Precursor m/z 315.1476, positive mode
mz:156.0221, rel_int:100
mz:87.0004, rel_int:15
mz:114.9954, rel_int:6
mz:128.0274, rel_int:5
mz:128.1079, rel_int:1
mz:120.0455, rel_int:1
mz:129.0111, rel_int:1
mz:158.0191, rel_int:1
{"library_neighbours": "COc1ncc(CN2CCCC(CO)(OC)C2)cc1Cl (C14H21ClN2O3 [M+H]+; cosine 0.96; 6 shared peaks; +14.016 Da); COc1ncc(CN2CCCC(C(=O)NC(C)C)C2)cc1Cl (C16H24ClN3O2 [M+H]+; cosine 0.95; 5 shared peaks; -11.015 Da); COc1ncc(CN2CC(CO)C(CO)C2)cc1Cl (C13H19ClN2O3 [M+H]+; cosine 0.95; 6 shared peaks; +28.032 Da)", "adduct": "[M+H]+", "formula": "C15H23ClN2O3", "fragments": "156.0221 C7H7ClNO+, 128.0274 C6H7ClN+", "smiles": "COc1ncc(CN2CC(C)(CO)C(C)(CO)C2)cc1Cl", "instrument": "Bruker timsTOF Pro 2", "collision_energy": "40 eV", "ccs": "176.4"}
